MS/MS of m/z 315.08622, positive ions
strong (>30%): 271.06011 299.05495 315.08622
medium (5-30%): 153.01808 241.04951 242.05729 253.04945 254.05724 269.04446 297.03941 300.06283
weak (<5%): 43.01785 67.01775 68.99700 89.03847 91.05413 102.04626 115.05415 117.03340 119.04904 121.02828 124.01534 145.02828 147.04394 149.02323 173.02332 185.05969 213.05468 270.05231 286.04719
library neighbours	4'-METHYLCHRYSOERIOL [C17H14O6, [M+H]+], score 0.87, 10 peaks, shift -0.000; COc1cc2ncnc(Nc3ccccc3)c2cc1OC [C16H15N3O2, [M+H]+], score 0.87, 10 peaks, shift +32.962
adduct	[M+H]+
neutral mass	314.0790
formula	C17H14O6
np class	Shikimates and Phenylpropanoids > Flavonoids
groups	phenol, methoxy, benzene ring
smiles	c1(-c2ccc(O)c(OC)c2)cc(=O)c2c(O)cc(OC)cc2o1
name	Velutin
reported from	Lethedon tannensis, Artemisia gmelinii, Vernonanthura nudiflora, Chromolaena meridensis and 10 more
instrument	Orbitrap ID-X, MSn scans merged into one pseudo-MS2
collision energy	NCE 20/40/45/60 merged
